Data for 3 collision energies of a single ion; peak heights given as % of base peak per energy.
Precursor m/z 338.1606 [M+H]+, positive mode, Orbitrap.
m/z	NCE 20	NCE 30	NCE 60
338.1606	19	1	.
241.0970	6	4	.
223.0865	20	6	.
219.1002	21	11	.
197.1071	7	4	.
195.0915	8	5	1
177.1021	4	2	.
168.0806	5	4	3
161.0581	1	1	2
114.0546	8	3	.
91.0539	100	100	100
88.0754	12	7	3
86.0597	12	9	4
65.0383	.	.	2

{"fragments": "91.0539 C7H7+, 88.0754 C4H10NO+, 86.0597 C4H8NO+", "formula": "C18H19N5O2", "smiles": "O=C(c1nnn(Cc2ccccc2)c1-n1cccc1)N1CCOCC1"}
